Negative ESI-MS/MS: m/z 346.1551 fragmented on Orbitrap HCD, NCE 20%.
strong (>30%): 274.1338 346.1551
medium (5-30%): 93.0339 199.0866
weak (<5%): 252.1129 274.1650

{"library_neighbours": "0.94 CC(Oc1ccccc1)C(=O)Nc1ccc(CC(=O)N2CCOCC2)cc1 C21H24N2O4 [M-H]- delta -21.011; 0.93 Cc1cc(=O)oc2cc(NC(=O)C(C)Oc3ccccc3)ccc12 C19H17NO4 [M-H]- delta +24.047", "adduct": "[M-H]-", "formula": "C21H21N3O2", "groups": "amide; benzene ring; imidazole", "smiles": "CC(Oc1ccccc1)C(=O)Nc1cccc(-c2cnc3n2CCC3)c1"}
